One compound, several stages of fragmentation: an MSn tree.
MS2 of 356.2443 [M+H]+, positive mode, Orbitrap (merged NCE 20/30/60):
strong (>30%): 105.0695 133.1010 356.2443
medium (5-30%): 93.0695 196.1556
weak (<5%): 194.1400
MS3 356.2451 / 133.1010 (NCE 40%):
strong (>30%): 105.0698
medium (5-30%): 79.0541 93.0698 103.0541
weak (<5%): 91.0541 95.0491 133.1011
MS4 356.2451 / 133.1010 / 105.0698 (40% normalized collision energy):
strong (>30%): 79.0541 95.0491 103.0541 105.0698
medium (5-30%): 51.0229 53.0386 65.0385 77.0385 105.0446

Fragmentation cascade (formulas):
C20H30N5O+, minus C10H17N5O gives C10H13+, minus C2H4 gives C8H9+
Formula	C20H29N5O
Smiles	Cc1ccc(C(C)(C)C(=O)N2CCC(c3nc(N(C)C)n[nH]3)CC2)cc1
